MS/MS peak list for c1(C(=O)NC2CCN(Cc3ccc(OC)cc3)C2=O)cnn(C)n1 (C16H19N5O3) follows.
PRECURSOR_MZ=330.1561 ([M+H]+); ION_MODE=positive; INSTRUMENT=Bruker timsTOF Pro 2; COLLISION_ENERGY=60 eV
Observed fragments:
ProductMz | height | Annotation
:--- | :--- | :---
77.039 | 20 | C6H5+
78.047 | 16 | C6H6+
91.055 | 18 | C7H7+
106.042 | 4 | 
110.035 | 4 | C4H4N3O+
121.065 | 100 | C8H9O+
